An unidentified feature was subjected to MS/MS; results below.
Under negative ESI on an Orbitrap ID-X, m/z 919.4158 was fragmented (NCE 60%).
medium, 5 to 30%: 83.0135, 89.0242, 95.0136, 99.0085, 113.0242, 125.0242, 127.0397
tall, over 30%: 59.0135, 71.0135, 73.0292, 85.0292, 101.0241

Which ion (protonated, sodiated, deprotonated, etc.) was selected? [M+HCOO]-. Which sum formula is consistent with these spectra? C42H66O19. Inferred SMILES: COC1C(O)C(OC2CCC3(C)C(CCC4C3CCC35COC6(COC(=O)C6)C3CCC45O)C2)OC(C)C1OC1OC(CO)C(OC2OC(CO)C(O)C(O)C2O)C(O)C1O.
